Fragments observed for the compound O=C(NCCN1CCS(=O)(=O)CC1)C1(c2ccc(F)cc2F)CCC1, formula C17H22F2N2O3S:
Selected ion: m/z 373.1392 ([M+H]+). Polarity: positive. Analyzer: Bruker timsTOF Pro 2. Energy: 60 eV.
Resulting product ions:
High at m/z 127.0361 [C7H5F2+], 139.0362 [C8H5F2+], 210.0735 [C11H10F2NO+].
Mid at m/z 119.0298, 133.0457, 151.0359 [C9H5F2+], 153.0514 [C9H7F2+], 167.0673 [C10H9F2+].
Low at m/z 147.0610, 152.0441 [C9H6F2+], 182.0783 [C10H10F2N+], 188.0881.
CCS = 186.0
